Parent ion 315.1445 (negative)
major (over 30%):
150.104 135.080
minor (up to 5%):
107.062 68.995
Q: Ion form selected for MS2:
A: [M-H]-
Q: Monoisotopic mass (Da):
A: 316.1511
Q: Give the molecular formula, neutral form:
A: C14H19F3N4O
Q: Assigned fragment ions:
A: 150.104 C8H12N3-
Q: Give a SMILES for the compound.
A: Cc1ccc(NC(=O)NC2(C(F)(F)F)CCC2)c(N(C)C)n1
Q: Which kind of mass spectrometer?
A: Bruker timsTOF Pro 2
Q: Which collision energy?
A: 40 eV
Q: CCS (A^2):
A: 175.3
